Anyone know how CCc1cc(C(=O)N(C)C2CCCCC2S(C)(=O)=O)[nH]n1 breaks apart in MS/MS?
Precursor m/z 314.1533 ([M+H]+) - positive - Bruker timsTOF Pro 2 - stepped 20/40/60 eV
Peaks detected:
123.056 100
192.106 67
314.154 23
112.112 9
81.070 5
154.098 5
194.103 4
108.032 3
